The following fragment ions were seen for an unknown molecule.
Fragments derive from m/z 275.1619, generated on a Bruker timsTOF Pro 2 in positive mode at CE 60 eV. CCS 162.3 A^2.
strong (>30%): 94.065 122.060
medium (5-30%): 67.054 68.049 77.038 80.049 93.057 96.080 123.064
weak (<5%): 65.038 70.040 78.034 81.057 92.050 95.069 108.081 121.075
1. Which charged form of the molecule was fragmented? [M+H]+
2. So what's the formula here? C13H18N6O
3. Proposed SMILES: n1(C)c(C)ccc1C(=O)NC1CNCC1n1ccnn1
4. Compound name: 1,5-dimethyl-N-[(3R,4S)-4-(1H-1,2,3-triazol-1-yl)pyrrolidin-3-yl]-1H-pyrrole-2-carboxamide
